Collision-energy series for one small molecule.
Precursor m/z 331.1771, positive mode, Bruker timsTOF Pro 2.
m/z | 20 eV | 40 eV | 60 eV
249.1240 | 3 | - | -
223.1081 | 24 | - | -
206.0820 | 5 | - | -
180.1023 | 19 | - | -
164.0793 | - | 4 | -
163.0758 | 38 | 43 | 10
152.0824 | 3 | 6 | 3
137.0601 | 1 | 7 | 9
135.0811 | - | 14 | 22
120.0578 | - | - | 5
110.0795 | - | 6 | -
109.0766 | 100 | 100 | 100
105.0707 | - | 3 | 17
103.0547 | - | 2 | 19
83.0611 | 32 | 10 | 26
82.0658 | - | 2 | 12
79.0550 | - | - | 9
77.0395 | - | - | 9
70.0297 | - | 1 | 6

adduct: [M+H]+
fragments: 223.1081 C11H15N2O3+, 180.1023 C10H14NO2+, 163.0758 C10H11O2+, 135.0811 C9H11O+, 109.0766 C6H9N2+, 105.0707 C8H9+, 103.0547 C8H7+, 83.0611 C4H7N2+
formula: C17H22N4O3
smiles: COc1ccc2c(c1)OCC(NC(=O)NC(C)c1cnn(C)c1)C2
